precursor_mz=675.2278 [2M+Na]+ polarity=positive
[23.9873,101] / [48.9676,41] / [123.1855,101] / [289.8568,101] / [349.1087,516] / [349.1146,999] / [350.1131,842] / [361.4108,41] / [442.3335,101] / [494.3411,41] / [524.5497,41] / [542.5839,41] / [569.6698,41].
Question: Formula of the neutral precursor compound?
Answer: C17H18N4OS
Question: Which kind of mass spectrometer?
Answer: Bruker timsTOF Pro 2
Question: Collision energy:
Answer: 20 eV
Question: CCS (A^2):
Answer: 252.1
